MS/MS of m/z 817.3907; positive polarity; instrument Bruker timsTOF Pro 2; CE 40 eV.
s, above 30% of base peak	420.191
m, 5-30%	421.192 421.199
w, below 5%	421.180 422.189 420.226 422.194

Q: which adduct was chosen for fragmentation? [2M+Na]+. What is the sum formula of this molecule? C22H27N3O4.
